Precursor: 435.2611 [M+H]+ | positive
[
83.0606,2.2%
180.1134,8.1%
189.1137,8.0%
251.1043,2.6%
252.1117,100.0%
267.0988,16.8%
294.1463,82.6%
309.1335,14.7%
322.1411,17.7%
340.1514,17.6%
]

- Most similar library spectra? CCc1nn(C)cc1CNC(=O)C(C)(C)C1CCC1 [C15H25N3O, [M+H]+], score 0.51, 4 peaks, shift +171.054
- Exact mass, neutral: 434.2543
- Which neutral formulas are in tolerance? C23H30N8O (-1.0 ppm), C18H30F4N8 (+2.0 ppm), C19H38ClF3N2O3 (+3.5 ppm), C25H39ClN2S (+3.6 ppm); 38 CHNOPSFCl formulas within 5 ppm
- What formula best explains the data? C23H30N8O
- Which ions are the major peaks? 322.1411 C16H16N7O+; 309.1335 C15H15N7O+; 294.1463 C15H16N7+; 189.1137 C10H13N4+
- Name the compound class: Piperazines
- Propose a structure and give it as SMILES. CN(C)C(=O)c1cc2cnc(Nc3ccc(N4CCNCC4)cn3)nc2n1C1CCCC1
- Name: Ribociclib
- Instrument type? Orbitrap ID-X
- Energy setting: NCE 60
